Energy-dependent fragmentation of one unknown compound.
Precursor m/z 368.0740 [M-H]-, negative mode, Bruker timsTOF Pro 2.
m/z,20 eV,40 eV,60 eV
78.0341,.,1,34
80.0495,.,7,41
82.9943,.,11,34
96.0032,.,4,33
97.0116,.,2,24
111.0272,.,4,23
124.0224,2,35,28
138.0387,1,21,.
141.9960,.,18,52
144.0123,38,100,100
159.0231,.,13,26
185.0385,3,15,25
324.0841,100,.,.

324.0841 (C14H18N3O2S2-) rules the low-energy spectrum, and 144.0123 (C5H6NO2S-) rules the high-energy one.
Fragments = 324.0841 C14H18N3O2S2-; 185.0385 C7H9N2O2S-; 159.0231 C5H7N2O2S-; 144.0123 C5H6NO2S-; 141.9960 C5H4NO2S-; 138.0387 C7H8NS-; 124.0224 C6H6NS-; 111.0272 C6H7S-
Formula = C15H19N3O4S2
Smiles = Cn1cc(S(=O)(=O)N2CCN(Cc3cccs3)CC2)cc1C(=O)O
